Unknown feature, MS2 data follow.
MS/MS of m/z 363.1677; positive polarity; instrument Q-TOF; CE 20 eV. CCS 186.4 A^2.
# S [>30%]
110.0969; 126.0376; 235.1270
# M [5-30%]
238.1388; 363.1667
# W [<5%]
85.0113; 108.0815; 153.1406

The [M+H]+ assignment implies a neutral mass of 363.1677 - 1.0073 = 362.1604 Da.
Of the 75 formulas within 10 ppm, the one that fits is C18H26N4S2 (+1.5 ppm, RDBE 8).
Peak-by-peak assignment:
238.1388 C12H20N3S+, loss of C6H7NS
235.1270 C13H19N2S+, loss of C5H8N2S
126.0376 C6H8NS+, loss of C12H19N3S
110.0969 C7H12N+, loss of C11H15N3S2
The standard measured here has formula C18H26N4S2 and structure Cc1nc(C)c(CN2CCC3(CC2)CC3N(C)Cc2nccs2)s1.
